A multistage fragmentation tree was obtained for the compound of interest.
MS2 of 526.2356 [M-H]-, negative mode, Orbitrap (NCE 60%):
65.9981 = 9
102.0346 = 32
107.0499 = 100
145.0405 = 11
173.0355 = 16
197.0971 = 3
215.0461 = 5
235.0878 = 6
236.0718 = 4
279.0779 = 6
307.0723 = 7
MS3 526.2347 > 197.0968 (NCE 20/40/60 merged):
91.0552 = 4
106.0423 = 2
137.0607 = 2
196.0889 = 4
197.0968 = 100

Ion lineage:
C31H32N3O5- -(C17H19N3O4)-> C14H13O-
Best-fit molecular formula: C31H33N3O5. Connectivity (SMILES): Cc1cc(C(O)=C2C(=O)C(=O)N(CCCN3CCOCC3)C2c2ccncc2)ccc1OCc1ccccc1.
